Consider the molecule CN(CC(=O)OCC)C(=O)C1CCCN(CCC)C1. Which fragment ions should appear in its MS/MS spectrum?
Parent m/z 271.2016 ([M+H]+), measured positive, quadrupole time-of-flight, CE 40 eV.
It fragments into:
126.128 = 100 C8H16N+
84.081 = 42 C5H10N+
154.123 = 29 C9H16NO+
86.097 = 24 C5H12N+
98.097 = 16 C6H12N+
152.107 = 2 C9H14NO+
CCS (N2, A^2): 167.0
